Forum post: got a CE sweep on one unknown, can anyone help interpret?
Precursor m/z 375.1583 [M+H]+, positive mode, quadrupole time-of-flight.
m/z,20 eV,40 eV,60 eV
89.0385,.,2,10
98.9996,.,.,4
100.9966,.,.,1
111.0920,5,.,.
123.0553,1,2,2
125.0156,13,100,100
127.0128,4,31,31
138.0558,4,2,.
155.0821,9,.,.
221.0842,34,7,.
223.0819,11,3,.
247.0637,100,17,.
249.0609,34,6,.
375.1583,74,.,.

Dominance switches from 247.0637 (C13H12ClN2O+) to 125.0156 (C7H6Cl+) across the collision energy range.
Annotate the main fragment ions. 247.0637 C13H12ClN2O+; 221.0842 C12H14ClN2+; 125.0156 C7H6Cl+; 89.0385 C7H5+. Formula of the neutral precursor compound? C19H23ClN4O2. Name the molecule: rac-N-[(1R,3S)-3-carbamoylcyclopentyl]-1-[(4-chlorophenyl)methyl]-3,5-dimethyl-1H-pyrazole-4-carboxamide. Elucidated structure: Cc1nn(Cc2ccc(Cl)cc2)c(C)c1C(=O)NC1CCC(C(N)=O)C1.
